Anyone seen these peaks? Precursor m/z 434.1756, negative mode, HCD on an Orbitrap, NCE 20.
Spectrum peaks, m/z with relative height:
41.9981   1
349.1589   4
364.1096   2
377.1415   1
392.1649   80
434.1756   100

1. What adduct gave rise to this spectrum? [M-H]-
2. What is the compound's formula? C21H29N3O5S
3. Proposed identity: N-{4-[3-(CYCLOHEPTYLSULFAMOYL)-4-METHOXYPHENYL]-3-ETHYL-1,2-OXAZOL-5-YL}ACETAMIDE
4. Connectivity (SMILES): c1(NC(C)=O)onc(CC)c1-c1ccc(OC)c(S(=O)(=O)NC2CCCCCC2)c1
